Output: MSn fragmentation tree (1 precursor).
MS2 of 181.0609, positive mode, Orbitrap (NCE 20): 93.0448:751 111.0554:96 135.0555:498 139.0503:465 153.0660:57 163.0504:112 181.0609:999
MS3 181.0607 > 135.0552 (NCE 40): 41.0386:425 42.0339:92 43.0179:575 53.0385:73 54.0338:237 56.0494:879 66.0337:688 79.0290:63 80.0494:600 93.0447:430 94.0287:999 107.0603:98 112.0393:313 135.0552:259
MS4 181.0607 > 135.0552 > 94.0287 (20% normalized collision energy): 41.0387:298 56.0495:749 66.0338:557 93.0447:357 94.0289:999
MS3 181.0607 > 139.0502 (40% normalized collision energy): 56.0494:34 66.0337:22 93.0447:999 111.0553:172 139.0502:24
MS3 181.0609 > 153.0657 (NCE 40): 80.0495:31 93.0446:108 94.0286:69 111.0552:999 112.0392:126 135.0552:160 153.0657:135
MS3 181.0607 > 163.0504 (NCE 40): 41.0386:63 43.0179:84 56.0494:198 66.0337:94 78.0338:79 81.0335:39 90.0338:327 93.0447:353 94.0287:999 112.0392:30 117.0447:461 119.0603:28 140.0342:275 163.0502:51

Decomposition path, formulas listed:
C8H9N2O3+ -(CH2O2)-> C7H7N2O+ -(C2H3N)-> C5H4NO+
C8H9N2O3+ -(C2H2O)-> C6H7N2O2+
C8H9N2O3+ -(CO)-> C7H9N2O2+
C8H9N2O3+ -(H2O)-> C8H7N2O2+
adduct: [M+H]+
formula: C8H8N2O3
smiles: CC(=O)Nc1cccc(C(=O)O)n1
name: 6-Acetamidopicolinic acid
